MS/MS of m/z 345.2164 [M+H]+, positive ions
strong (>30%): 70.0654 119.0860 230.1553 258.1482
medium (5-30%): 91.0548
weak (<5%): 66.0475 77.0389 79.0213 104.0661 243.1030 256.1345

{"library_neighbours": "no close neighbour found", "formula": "C20H28N2O3", "smiles": "Cc1ccccc1C(C)CC(=O)N1CCCC1C(=O)N1CCOCC1", "instrument": "Bruker timsTOF Pro 2", "collision_energy": "stepped 20/40/60 eV", "ccs": "181.9"}
